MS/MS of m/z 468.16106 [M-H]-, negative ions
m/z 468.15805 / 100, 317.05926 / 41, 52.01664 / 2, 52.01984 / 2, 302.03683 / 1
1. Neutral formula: C24H25ClFN5O2
2. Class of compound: Diazanaphthalenes / Benzodiazines
3. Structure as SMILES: COc1cc2ncnc(Nc3ccc(F)c(Cl)c3)c2cc1NC(=O)C=CCN1CCCCC1
4. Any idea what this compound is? Dacomitinib
5. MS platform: Orbitrap ID-X
6. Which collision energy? NCE 20
